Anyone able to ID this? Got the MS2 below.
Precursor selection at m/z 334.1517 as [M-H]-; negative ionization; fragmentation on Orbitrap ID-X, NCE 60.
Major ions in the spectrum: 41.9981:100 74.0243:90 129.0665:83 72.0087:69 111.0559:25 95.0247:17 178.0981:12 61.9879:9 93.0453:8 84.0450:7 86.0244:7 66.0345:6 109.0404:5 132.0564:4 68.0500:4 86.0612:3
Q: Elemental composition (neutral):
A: C15H21N5O4
Q: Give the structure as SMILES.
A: NC(=O)C1CN(C(=O)Nc2ccc(N3CCOCC3)nc2)CCO1
